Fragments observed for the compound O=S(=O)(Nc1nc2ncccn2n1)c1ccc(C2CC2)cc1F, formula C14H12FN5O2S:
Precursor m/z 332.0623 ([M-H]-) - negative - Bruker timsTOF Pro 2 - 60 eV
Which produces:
115.0556 100
135.0624 52
92.0256 16
175.0656 4
134.0464 4
105.0333 4
133.0452 3
66.0096 3
Ion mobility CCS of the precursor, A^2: 178.5
